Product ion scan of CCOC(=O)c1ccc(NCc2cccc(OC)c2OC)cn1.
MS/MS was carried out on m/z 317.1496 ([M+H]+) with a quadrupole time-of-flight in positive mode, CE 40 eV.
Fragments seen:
1) (107.0607 9)
2) (135.0445 8)
3) (136.0523 100)
4) (151.0758 29)
5) (197.0718 4)
6) (211.0872 17)
7) (212.0944 11)
8) (227.0833 6)
